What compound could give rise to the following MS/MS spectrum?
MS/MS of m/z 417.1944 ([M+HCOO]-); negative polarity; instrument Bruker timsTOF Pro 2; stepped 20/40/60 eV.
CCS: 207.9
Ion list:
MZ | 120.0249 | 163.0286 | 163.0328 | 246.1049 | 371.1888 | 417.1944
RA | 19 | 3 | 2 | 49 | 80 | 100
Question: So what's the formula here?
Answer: C20H25FN4O2
Question: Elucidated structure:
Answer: N#Cc1cc(C(=O)N2CCC(NC(=O)NC3CCCCC3)CC2)ccc1F
